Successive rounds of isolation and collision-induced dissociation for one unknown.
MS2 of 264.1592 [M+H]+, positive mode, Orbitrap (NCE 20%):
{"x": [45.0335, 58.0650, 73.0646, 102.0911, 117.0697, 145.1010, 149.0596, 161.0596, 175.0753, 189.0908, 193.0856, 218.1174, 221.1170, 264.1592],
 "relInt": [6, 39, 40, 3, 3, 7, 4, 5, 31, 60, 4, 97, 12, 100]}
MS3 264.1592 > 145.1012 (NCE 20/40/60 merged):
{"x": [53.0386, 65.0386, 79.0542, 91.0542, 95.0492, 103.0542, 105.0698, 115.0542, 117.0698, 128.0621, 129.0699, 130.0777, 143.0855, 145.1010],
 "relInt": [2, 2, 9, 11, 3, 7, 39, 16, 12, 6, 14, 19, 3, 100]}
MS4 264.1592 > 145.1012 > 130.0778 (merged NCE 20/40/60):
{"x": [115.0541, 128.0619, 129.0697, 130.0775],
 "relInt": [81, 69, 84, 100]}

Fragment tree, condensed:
C15H22NO3+ -(C4H9NO3)-> C11H13+ -(CH3)-> C10H10+
Q: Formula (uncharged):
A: C15H21NO3
Q: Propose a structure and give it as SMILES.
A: CCOC1CCNC(c2ccc(C(=O)OC)cc2)C1
